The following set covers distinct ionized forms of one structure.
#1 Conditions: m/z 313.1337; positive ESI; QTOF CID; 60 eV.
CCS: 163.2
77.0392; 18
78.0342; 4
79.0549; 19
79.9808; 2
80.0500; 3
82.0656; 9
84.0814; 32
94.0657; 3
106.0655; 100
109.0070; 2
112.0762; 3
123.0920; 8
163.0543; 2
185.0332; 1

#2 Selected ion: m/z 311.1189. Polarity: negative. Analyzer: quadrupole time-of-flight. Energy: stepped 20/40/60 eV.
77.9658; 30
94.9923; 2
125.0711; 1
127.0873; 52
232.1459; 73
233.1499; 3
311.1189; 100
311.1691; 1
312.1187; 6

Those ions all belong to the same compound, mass 312.1264 from 313.1337 as [M+H]+; 312.1262 from 311.1189 as [M-H]-.
Q: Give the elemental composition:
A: C13H20N4O3S
Q: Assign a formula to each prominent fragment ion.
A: from the [M-H]- precursor, 232.1459 C13H18N3O-; 127.0873 C6H11N2O-; 77.9658 NO2S-
Q: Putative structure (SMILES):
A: Cc1cccnc1CNC(=O)C1CCN(S(N)(=O)=O)CC1
